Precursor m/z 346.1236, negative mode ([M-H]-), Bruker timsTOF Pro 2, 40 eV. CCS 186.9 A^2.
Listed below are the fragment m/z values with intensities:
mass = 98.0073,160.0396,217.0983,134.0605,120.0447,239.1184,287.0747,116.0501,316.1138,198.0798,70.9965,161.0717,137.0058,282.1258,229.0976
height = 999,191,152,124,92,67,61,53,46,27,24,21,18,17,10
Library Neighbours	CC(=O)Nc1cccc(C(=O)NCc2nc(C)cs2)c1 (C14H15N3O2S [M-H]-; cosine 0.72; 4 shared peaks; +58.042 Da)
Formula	C17H21N3O3S
Fragments	316.1138 C16H18N3O2S-; 217.0983 C12H13N2O2-; 160.0396 C9H6NO2-; 134.0605 C8H8NO-; 120.0447 C7H6NO-; 116.0501 C8H6N-; 98.0073 C4H4NS-
Neutral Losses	CH2O (formaldehyde) to 316.1138
Rdbe	9
Smiles	CCC(NC(=O)C(CO)NC(=O)c1ccccc1)c1nc(C)cs1
Name	3-hydroxy-N-[1-(4-methyl-1,3-thiazol-2-yl)propyl]-2-(phenylformamido)propanamide
